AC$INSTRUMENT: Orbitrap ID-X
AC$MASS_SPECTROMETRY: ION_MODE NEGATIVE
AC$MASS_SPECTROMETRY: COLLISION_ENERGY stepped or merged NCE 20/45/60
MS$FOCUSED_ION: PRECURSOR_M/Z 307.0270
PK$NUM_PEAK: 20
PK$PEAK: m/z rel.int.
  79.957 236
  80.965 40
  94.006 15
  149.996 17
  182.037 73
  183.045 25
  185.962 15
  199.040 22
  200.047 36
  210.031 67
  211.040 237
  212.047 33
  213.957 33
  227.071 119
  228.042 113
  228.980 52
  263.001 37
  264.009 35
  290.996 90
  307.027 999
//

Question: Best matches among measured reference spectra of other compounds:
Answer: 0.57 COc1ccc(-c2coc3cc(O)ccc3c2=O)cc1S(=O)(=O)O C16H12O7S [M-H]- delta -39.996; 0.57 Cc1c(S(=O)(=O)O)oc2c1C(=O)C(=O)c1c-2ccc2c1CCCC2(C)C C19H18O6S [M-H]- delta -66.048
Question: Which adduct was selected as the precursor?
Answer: [M-H]-
Question: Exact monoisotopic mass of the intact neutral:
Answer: 308.0355
Question: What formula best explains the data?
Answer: C14H12O6S
Question: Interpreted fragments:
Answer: 227.071 C14H11O3-, 211.040 C13H7O3-, 79.957 O3S-
Question: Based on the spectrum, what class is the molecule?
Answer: Benzophenones
Question: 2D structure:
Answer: COc1cc(O)c(C(=O)c2ccccc2)cc1S(=O)(=O)O
Question: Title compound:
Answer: Sulisobenzone
